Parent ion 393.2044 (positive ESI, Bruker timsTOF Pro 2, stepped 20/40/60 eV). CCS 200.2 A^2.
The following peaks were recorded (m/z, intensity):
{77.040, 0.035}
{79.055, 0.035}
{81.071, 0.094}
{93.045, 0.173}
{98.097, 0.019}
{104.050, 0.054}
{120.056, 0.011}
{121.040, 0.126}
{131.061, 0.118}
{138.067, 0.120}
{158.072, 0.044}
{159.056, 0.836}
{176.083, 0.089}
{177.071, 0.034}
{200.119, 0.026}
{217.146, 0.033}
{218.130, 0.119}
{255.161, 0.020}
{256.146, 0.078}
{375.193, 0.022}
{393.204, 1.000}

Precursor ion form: [M+H]+
Predicted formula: C21H24N6O2
Write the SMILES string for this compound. c1(C)cnc(C(=O)NC2CCCCC2NC(=O)c2cn3cc(C)ccc3n2)cn1
Structure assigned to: rac-5-methyl-N-[(1R,2R)-2-{6-methylimidazo[1,2-a]pyridine-2-amido}cyclohexyl]pyrazine-2-carboxamide
